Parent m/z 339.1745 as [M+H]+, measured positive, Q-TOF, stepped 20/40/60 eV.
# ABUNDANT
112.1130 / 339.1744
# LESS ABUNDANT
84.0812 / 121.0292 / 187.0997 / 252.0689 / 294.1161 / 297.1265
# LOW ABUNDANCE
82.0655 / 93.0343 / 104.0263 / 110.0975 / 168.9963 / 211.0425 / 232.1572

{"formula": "C17H26N2O3S", "smiles": "CCN1CCCC(NC(=O)c2ccc(S(=O)(=O)C(C)C)cc2)C1"}
